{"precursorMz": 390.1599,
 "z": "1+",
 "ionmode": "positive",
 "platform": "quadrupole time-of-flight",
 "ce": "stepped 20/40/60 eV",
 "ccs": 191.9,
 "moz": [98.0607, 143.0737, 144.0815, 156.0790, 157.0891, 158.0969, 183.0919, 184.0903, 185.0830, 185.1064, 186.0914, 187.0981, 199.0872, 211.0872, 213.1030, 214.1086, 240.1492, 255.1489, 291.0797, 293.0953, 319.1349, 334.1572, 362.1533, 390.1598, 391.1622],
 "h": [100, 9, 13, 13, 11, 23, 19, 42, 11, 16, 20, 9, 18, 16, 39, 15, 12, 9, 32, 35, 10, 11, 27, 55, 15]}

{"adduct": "[M+H]+", "precursor_ion": "C18H24N5O3S+", "formula": "C18H23N5O3S", "smiles": "C1CCN(C(=O)c2nnn(-c3cccc4c3CCN(S(C)(=O)=O)C4)c2C)C1"}
